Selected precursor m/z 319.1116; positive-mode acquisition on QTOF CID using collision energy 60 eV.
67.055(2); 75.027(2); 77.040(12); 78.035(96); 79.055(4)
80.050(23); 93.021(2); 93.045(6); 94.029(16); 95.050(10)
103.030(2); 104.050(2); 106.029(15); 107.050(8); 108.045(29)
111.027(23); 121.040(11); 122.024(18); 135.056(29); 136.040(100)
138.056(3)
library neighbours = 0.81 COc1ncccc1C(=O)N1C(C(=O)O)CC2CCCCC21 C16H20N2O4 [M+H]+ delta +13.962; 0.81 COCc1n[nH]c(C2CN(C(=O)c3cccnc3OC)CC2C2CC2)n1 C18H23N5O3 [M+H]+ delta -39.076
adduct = [M+H]+
candidate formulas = C9H24ClN4O2PS (-0.9 ppm), C10H24Cl2N4OS (-1.5 ppm), C16H18N2O3S (+1.6 ppm), C14H20FO5P (+3.4 ppm), C10H23ClN2O5S (+8.5 ppm); 64 CHNOPSFCl formulas within 10 ppm
formula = C16H18N2O3S
fragments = 136.040 C7H6NO2+, 135.056 C7H7N2O+, 108.045 C6H6NO+, 80.050 C5H6N+, 78.035 C5H4N+
rdbe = 9
smiles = COc1ncccc1C(=O)N1CCSCC1c1ccc(C)o1
